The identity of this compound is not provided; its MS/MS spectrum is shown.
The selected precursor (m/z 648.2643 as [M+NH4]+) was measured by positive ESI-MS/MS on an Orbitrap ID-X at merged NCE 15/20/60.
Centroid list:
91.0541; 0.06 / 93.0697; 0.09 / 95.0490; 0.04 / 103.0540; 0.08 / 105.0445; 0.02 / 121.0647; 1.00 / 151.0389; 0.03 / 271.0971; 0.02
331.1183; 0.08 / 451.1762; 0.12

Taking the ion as [M+NH4]+, the neutral mass is 648.2643 - 18.0338 = 630.2305 Da.
5 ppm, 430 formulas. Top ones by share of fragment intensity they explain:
C23H44Cl2N8O4S2 +0.1 ppm, 100%
C26H39FN6O7S2 -0.1 ppm, 100%
C22H35F5N10O2S2 -0.2 ppm, 100%
C30H34N10O2S2 -0.5 ppm, 100%
C32H38O13 -1.2 ppm, 98%
Tie-break: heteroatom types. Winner C32H38O13 (-1.2 ppm, RDBE 14); runner-up C30H34N10O2S2 needs more element kinds.
Explaining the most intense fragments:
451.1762 C26H27O7+, loss of C6H15NO6
331.1183 C18H19O6+, loss of C14H23NO7
121.0647 C8H9O+, loss of C24H33NO12
103.0540 C8H7+, loss of C24H35NO13
95.0490 C6H7O+, loss of C26H35NO12
93.0697 C7H9+, loss of C25H33NO13
91.0541 C7H7+, loss of C25H35NO13; benzyl/tropylium
Fragment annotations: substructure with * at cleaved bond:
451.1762 *C1OC=C(C(=O)OCCc2ccc(O)cc2)C(CC(=O)OCCc2ccc(O)cc2)C1=CC
Classification: Lipids and lipid-like molecules > Prenol lipids > Terpene glycosides
Known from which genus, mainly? Fraxinus
Answer: C32H38O13, C(=O)(CC1C(C(=O)OCCc2ccc(O)cc2)=COC(OC2OC(CO)C(O)C(O)C2O)C1=CC)OCCc1ccc(O)cc1
